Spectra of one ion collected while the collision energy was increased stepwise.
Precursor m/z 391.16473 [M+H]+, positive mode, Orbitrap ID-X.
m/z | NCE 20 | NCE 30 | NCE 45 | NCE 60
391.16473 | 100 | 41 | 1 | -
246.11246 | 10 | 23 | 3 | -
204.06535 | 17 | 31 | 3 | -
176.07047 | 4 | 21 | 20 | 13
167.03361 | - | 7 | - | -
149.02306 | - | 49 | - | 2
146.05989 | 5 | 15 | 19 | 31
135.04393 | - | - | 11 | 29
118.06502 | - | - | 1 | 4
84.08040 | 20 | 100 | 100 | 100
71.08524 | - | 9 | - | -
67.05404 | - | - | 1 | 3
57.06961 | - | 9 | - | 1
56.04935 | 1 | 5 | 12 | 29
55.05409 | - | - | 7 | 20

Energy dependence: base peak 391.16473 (C23H23N2O4+) at low CE -> 84.08040 (C5H10N+) at high CE.
FRAGMENTS: 246.11246 C14H16NO3+, 204.06535 C11H10NO3+, 176.07047 C10H10NO2+, 149.02306 C8H5O3+, 146.05989 C9H8NO+, 135.04393 C8H7O2+, 84.08040 C5H10N+, 56.04935 C3H6N+
FORMULA: C23H22N2O4
SMILES: O=C(Cc1ccc2c(c1)OCO2)N1CCC(Oc2cccc3cccnc23)CC1
